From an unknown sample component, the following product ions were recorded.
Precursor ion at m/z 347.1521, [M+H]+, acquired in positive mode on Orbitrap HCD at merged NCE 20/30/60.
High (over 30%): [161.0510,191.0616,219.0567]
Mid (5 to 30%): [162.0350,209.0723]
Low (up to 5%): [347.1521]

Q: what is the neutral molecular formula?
C17H19FN4O3
Compound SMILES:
O=C(Cn1cnc2cc(F)c(C)cc2c1=O)N1CCN(C(C)=O)CC1
